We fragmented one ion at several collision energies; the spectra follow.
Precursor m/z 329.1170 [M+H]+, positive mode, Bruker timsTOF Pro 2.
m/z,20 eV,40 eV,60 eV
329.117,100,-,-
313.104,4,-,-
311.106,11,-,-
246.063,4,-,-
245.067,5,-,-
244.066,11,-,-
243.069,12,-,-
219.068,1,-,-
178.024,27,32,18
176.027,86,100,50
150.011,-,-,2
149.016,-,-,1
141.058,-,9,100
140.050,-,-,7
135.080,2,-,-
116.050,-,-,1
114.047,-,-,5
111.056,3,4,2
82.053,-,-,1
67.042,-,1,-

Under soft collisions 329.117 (C17H18ClN4O+) leads; under hard collisions 141.058 (C10H7N+) leads.
FRAGMENTS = 311.106 C17H16ClN4+; 243.069 C14H12ClN2+; 176.027 C10H7ClN+; 141.058 C10H7N+
FORMULA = C17H17ClN4O
NAME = (1R,2R,3S)-3-{[(5-chloroquinolin-8-yl)methyl]amino}-2-(1H-pyrazol-1-yl)cyclobutan-1-ol
SMILES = OC1CC(NCc2ccc(Cl)c3cccnc23)C1n1cccn1
